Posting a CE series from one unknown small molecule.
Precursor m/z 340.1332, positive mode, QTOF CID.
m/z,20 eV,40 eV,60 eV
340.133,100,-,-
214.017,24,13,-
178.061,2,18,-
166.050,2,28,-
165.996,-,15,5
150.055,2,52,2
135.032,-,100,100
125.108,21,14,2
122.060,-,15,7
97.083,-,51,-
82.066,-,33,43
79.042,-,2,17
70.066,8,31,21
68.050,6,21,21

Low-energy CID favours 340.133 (C15H22N3O4S+), whereas high-energy CID favours 135.032 (C7H5NO2+).
1. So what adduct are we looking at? [M+H]+
2. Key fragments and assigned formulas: 214.017 C8H8NO4S+; 165.996 C7H4NO2S+; 150.055 C8H8NO2+; 135.032 C7H5NO2+; 125.108 C7H13N2+; 122.060 C7H8NO+; 82.066 C5H8N+; 79.042 C5H5N+
3. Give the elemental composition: C15H21N3O4S
4. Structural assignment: c1cc(NC(=O)OC)ccc1S(=O)(=O)N(C1CC1)C1CCNC1
